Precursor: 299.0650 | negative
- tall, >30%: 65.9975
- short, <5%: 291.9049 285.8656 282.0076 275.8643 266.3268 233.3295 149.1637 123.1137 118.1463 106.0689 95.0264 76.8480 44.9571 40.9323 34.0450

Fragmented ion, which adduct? [M-H]-. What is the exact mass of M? 300.0722. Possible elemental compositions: C13H11F3N2O3 (+0.3 ppm), C11H13F5N2S (+1.1 ppm), C18H14ClFO (+1.9 ppm), C15H12N2O5 (-7.8 ppm), C11H8F4N6 (-7.9 ppm); 54 CHNOPSFCl formulas within 10 ppm. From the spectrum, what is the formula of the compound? C13H11F3N2O3. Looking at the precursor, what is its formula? C13H10F3N2O3-. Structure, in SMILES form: c1(F)cc(C(C)NC(=O)c2cc(OC)no2)cc(F)c1F. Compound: 3-methoxy-N-[1-(3,4,5-trifluorophenyl)ethyl]-1,2-oxazole-5-carboxamide. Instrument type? Bruker timsTOF Pro 2. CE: 40 eV. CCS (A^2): 183.7.
